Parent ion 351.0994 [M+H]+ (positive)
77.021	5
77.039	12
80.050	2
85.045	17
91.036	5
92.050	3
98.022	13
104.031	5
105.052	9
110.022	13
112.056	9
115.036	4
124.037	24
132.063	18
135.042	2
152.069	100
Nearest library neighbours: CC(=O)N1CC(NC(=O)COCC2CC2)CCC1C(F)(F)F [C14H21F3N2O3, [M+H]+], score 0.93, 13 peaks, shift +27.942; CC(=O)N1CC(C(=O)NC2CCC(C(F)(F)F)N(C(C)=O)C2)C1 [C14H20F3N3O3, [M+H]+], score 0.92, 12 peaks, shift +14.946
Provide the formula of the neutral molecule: C14H17F3N2O3S
Fragment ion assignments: 152.069 C6H9F3N+; 132.063 C6H8F2N+; 124.037 C4H5F3N+; 110.022 C3H3F3N+; 105.052 C5H7F2+; 104.031 C4H4F2N+; 98.022 C2H3F3N+; 77.021 C3H3F2+
Translate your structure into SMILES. CC(=O)N1CC(NS(=O)(=O)c2ccccc2)CCC1C(F)(F)F
Which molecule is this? N-[1-acetyl-6-(trifluoromethyl)piperidin-3-yl]benzenesulfonamide
Instrument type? Bruker timsTOF Pro 2
Collision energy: 60 eV
CCS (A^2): 178.9
